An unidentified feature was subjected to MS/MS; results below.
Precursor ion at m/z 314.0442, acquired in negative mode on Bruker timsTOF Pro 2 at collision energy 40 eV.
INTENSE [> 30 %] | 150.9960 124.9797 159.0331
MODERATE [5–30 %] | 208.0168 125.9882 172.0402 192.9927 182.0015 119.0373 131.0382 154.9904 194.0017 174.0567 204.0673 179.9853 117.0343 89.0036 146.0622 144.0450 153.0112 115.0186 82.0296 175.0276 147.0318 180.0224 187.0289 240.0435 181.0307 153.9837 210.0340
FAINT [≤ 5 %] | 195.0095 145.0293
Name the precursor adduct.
[M-H]-
Formula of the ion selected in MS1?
C13H13ClNO6-
Identify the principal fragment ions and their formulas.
208.0168 C10H7ClNO2-; 150.9960 C8H4ClO-; 124.9797 C6H2ClO-
Assigned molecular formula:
C13H14ClNO6
What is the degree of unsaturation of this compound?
7
Groups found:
carboxylic acid; amide; methoxy; benzene ring; aryl chloride
Any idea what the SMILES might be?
O1COc2cc(C(=O)N(CCOC)CC(=O)O)cc(Cl)c21
Identified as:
2-[1-(7-chloro-1,3-dioxaindan-5-yl)-N-(2-methoxyethyl)formamido]acetic acid
